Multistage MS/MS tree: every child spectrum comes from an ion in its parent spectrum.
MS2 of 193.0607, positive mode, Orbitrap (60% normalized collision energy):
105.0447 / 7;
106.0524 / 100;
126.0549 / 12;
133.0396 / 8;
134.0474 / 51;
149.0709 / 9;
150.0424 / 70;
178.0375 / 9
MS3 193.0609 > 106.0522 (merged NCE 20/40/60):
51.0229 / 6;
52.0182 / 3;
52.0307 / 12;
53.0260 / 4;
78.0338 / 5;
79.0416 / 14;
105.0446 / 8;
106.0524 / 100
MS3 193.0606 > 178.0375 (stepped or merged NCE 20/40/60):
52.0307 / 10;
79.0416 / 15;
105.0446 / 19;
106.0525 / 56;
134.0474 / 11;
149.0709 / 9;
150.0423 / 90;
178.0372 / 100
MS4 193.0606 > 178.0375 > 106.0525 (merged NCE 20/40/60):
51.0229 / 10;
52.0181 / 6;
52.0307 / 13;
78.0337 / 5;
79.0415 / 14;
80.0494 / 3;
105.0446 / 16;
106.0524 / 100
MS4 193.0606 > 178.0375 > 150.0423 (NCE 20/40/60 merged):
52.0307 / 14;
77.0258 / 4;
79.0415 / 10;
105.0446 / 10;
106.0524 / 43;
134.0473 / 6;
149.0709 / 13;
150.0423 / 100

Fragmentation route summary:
C9H9N2O3+ -(C3H3O3)-> C6H6N2+
C9H9N2O3+ -(CH3)-> C8H6N2O3+ -(C2O3)-> C6H6N2+
C9H9N2O3+ -(CH3)-> C8H6N2O3+ -(CO)-> C7H6N2O2+
Which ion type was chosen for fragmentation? [M+H]+
From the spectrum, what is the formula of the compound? C9H8N2O3
Which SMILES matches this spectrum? COc1ccn2c(C(=O)O)cnc2c1
Compound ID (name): 7-METHOXYIMIDAZO[1,2-A]PYRIDINE-3-CARBOXYLIC ACID
